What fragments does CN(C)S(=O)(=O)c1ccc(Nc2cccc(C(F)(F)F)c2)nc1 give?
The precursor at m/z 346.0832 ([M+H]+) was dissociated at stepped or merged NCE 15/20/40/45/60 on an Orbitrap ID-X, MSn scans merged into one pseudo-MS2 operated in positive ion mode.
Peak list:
mass <- c(69.0333, 78.0337, 198.0531, 199.0666, 219.0729, 227.0791, 237.0635, 238.0713, 239.0791, 247.0535, 255.0739, 346.0827)
relInt <- c(191, 117, 99, 102, 382, 146, 151, 218, 268, 147, 410, 999)
